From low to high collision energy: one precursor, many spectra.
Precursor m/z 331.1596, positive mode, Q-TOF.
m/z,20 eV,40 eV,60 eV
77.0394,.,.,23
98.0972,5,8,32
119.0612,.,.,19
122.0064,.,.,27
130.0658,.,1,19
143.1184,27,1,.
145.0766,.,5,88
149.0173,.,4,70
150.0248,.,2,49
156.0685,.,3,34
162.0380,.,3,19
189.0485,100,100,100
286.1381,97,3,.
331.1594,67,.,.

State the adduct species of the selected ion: [M+H]+. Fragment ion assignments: 286.1381 C16H20N3S+; 189.0485 C10H9N2S+; 150.0248 C7H6N2S+; 149.0173 C7H5N2S+; 143.1184 C7H15N2O+; 122.0064 C6H4NS+; 119.0612 C7H7N2+; 98.0972 C6H12N+. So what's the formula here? C17H22N4OS. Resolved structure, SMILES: CC1(C(N)=O)CCCCN1Cc1csc(Nc2ccccc2)n1.
